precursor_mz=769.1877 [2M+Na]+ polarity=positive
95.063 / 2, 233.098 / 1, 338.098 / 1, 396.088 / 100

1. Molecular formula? C19H19NO5S
2. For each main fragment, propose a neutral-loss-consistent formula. 396.088 C19H19NNaO5S+
3. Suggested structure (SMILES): O=C(O)C1CCN(C(=O)c2ccccc2CS(=O)(=O)c2ccccc2)C1
4. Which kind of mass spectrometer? Bruker timsTOF Pro 2
5. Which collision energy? stepped 20/40/60 eV
6. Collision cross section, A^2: 258.6
